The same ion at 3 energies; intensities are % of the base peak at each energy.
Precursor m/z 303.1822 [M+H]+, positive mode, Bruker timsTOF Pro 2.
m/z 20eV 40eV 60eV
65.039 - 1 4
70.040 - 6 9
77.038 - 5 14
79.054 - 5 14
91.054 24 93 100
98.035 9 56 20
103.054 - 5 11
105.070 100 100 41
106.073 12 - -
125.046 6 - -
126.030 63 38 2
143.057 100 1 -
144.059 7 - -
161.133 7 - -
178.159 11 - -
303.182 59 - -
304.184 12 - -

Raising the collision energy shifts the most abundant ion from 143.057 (C4H7N4O2+) to 91.054 (C7H7+).
{"fragments": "178.159 C12H20N+, 143.057 C4H7N4O2+, 126.030 C4H4N3O2+, 105.070 C8H9+, 103.054 C8H7+, 98.035 C3H4N3O+, 91.054 C7H7+, 79.054 C6H7+", "formula": "C16H22N4O2", "smiles": "O=c1[nH]ncn1CC(=O)NC(Cc1ccccc1)C(C)(C)C"}
